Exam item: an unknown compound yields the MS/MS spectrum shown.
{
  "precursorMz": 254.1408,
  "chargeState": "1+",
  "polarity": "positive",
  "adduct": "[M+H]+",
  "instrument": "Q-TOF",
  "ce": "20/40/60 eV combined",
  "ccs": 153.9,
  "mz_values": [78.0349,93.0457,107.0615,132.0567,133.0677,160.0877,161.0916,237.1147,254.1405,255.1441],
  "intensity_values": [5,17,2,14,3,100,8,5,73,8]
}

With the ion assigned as [M+H]+, the free molecule has mass 254.1408 - 1.0073 = 253.1335.
Q: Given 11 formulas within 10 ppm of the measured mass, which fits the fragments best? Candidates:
C11H16FN5O -1.4 ppm, 88%
C14H15N5 +3.1 ppm, 88%
C13H19NO4 +8.4 ppm, 77%
Equal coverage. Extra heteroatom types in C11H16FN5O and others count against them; C14H15N5 stands (+3.1 ppm, RDBE 10).
Product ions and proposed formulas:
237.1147 C14H13N4+, loss of ammonia (H3N)
160.0877 C9H10N3+, loss of C5H6N2
132.0567 C7H6N3+, loss of C7H10N2
93.0457 C5H5N2+, loss of C9H11N3
78.0349 C5H4N+, loss of C9H12N4
Rough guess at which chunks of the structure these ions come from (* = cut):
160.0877 *CCCc1nnc2ccccn12
132.0567 *Cc1nnc2ccccn12
93.0457 *Nc1ccccn1
78.0349 *c1ccccn1
Note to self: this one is c1ccc(NCCCc2nnc3ccccn23)nc1, C14H15N5.
